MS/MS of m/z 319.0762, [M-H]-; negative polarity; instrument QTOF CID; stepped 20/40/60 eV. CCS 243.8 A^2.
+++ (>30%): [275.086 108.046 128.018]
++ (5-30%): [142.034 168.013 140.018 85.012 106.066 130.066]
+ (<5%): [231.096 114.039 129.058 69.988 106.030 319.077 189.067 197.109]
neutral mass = 320.0831
neutral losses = CO2 (carbon dioxide) to 275.086
formula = C15H16N2O4S
groups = carboxylic acid, amide, benzene ring, thiazole
smiles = Cc1sc(=O)n(CC(=O)Nc2ccccc2CC(=O)O)c1C
